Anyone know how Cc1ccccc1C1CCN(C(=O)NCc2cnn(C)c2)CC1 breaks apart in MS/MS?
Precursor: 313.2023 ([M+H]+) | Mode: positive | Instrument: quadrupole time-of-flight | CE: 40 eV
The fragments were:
ABUNDANT (> 30 %): 95.0609 [C5H7N2+] / 138.0669 [C6H8N3O+] | LESS ABUNDANT (5–30 %): 83.0611 [C4H7N2+] / 105.0704 [C8H9+] / 117.0706 [C9H9+] / 131.0861 [C10H11+] / 144.0939 [C11H12+] / 159.1173 [C12H15+] / 174.0920 [C11H12NO+] / 202.1234 [C13H16NO+]
CCS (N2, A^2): 190.1
